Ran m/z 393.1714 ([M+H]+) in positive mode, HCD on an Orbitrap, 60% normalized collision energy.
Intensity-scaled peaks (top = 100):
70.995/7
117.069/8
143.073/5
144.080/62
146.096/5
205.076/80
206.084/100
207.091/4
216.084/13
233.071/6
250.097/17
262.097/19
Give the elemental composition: C25H20N4O. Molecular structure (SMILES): O=C(NCCc1c[nH]c2ccccc12)c1cc(-c2ccncc2)nc2ccccc12.
